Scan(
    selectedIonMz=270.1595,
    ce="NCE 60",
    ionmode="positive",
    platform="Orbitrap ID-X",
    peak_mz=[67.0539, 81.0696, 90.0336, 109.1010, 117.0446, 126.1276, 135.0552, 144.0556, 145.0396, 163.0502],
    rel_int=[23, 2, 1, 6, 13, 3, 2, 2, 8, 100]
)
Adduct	[M+H]+
Formula	C16H19N3O
Precursor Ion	C16H20N3O+
Fragments	145.0396 C8H5N2O+; 126.1276 C8H16N+; 117.0446 C7H5N2+; 109.1010 C8H13+; 67.0539 C5H7+
Smiles	O=C(c1c[nH]c2cccnc12)N1CCCC1C1CCC1
